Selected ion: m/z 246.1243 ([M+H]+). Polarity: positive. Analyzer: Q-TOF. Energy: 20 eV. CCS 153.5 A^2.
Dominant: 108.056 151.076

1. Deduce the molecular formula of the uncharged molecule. C13H15N3O2
2. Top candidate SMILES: c1(CNc2ncccn2)ccc(OC)c(OC)c1
